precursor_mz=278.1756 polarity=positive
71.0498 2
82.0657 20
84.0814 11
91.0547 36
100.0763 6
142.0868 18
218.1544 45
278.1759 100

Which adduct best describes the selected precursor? [M+H]+
What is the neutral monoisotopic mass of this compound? 277.1678
Candidate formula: C16H23NO3
Assign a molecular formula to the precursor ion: C16H24NO3+
Substructure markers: 91.0547 = benzyl/tropylium
Give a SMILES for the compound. O=C(O)CCN1CCC(OCCCc2ccccc2)C1
Which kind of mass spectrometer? Bruker timsTOF Pro 2
Which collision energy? 20/40/60 eV combined
Collision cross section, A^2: 164.0
